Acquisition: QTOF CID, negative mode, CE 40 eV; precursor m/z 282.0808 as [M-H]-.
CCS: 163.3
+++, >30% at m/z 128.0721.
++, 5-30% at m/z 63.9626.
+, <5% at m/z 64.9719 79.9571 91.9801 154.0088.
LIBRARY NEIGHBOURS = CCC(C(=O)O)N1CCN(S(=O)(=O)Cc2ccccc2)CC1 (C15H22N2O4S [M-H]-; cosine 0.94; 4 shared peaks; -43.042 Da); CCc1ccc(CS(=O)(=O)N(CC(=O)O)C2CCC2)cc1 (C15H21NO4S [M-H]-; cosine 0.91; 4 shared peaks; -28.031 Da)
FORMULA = C13H17NO4S
PRECURSOR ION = C13H16NO4S-
GROUPS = carboxylic acid, sulfonamide, benzene ring, piperidine
SMILES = O=C(O)C1CCN(S(=O)(=O)Cc2ccccc2)CC1
